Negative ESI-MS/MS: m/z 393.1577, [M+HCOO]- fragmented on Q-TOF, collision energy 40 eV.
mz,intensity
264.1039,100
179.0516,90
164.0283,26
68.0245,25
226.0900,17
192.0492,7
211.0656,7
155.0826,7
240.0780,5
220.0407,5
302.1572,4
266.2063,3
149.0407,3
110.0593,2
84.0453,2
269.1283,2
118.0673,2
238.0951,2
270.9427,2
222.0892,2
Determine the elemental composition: C17H21FN4O3. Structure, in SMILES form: COc1ccc(CCC(=O)N2CCC(O)(Cn3ccnn3)C2)cc1F.
